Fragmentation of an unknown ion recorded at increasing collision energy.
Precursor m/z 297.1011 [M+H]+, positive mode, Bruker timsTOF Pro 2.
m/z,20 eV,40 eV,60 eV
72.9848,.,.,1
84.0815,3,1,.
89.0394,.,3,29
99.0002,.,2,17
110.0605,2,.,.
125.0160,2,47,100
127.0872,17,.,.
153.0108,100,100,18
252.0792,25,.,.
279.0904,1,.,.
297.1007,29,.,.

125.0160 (C7H6Cl+) becomes the base peak at high energy, while 153.0108 (C8H6ClO+) holds that role at low energy.
Question: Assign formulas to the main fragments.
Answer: 252.0792 C13H15ClNO2+; 153.0108 C8H6ClO+; 127.0872 C6H11N2O+; 125.0160 C7H6Cl+; 89.0394 C7H5+
Question: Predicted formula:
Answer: C14H17ClN2O3
Question: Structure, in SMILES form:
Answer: Cc1cc(C(=O)N2CCCC(O)(C(N)=O)C2)ccc1Cl
Question: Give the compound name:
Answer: 1-(4-chloro-3-methylbenzoyl)-3-hydroxypiperidine-3-carboxamide
